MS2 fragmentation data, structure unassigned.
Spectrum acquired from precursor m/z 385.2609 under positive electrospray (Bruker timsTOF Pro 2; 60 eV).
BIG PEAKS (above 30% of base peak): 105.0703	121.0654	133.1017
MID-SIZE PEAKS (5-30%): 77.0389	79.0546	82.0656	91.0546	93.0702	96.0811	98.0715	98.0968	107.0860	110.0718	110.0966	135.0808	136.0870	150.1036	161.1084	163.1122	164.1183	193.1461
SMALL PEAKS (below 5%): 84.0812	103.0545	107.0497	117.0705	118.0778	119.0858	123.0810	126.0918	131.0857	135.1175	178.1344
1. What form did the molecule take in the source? [M+H]+
2. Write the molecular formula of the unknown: C22H32N4O2
3. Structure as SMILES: Cc1nc(C)n(CC2CCCN(C(=O)COc3ccc(C(C)C)c(C)c3)C2)n1
